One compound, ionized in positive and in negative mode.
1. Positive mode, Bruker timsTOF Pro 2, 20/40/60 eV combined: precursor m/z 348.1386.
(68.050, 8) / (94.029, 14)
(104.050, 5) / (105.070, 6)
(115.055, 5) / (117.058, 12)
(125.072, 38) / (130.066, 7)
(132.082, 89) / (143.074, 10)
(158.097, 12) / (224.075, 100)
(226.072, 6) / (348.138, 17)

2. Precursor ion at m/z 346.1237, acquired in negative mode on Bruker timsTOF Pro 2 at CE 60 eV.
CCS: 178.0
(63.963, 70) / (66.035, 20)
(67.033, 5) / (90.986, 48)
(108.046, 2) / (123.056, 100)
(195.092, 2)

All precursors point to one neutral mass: 347.1313 from 348.1386 as [M+H]+, 347.1310 from 346.1237 as [M-H]-.
{"formula": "C17H21N3O3S", "fragments": "from the [M+H]+ precursor, 224.075 C11H14NO2S+; 132.082 C9H10N+; 125.072 C6H9N2O+; 117.058 C8H7N+; 94.029 C5H4NO+", "smiles": "CC(c1cccc(N2CCCS2(=O)=O)c1)N(C)C(=O)c1ccc[nH]1", "name": "N-{1-[3-(1,1-dioxo-1lambda6,2-thiazolidin-2-yl)phenyl]ethyl}-N-methyl-1H-pyrrole-2-carboxamide"}
